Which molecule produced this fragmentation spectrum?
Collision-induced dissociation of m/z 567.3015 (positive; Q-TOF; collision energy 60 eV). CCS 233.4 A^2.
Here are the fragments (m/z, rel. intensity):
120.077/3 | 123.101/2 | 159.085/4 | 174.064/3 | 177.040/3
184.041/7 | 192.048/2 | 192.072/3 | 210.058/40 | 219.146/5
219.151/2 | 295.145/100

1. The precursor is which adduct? [2M+Na]+
2. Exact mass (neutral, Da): 272.1558
3. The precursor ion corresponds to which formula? C26H48N4NaO4S2+
4. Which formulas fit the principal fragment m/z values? 295.145 C13H24N2NaO2S+, 210.058 C10H12NO2S+, 184.041 C6H11NNaO2S+
5. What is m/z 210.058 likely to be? C10H12NO2S+
6. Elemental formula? C13H24N2O2S
7. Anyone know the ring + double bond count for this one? 3
8. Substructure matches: urea; pyrrolidine
9. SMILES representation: CC1CCN(C(=O)N2CCS(=O)C(C)(C)CC2)C1
10. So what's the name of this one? 7,7-dimethyl-4-(3-methylpyrrolidine-1-carbonyl)-1lambda4,4-thiazepan-1-one
